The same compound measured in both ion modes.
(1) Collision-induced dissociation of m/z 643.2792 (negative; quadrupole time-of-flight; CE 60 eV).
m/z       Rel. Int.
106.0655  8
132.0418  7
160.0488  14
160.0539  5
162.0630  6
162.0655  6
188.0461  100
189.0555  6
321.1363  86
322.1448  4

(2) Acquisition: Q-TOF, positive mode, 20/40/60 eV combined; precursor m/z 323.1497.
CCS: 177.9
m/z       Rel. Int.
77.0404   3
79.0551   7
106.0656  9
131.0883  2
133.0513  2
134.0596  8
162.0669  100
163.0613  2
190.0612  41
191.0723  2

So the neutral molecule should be 322.1432 from 643.2792 as [2M-H]-, 322.1424 from 323.1497 as [M+H]+.
Q: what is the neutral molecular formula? C18H18N4O2. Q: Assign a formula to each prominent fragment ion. from the [2M-H]- precursor, 321.1363 C18H17N4O2-; 188.0461 C9H6N3O2-; 162.0655 C8H8N3O-; 106.0655 C7H8N-. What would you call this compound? N-(2,3-dihydro-1H-inden-5-yl)-2-{5-methyl-7-oxo-4H,7H-pyrazolo[1,5-a]pyrimidin-6-yl}acetamide. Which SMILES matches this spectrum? C1CCc2cc(NC(=O)Cc3c(C)[nH]c4ccnn4c3=O)ccc21.
